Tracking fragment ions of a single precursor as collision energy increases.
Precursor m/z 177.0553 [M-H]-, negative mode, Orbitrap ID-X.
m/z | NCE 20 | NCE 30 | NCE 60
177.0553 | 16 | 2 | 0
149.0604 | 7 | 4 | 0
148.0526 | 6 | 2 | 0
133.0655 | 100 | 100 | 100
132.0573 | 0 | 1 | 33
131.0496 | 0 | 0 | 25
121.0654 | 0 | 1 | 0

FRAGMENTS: 133.0655 C9H9O-; 132.0573 C9H8O-; 131.0496 C9H7O-
FORMULA: C10H10O3
NAME: 7-Methyl-2,3-dihydrobenzofuran-2-carboxylic acid
SMILES: Cc1cccc2c1OC(C(=O)O)C2
